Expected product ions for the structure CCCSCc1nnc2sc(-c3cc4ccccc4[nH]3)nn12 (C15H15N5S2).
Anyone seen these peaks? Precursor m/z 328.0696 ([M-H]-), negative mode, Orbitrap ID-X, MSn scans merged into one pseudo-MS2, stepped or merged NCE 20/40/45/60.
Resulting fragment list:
- below 5%: 111.997, 156.057
- 5-30%: 57.975, 65.014, 253.043 [C12H7N5S-]
- above 30% of base peak: 141.046, 155.049, 328.069 [C15H14N5S2-]
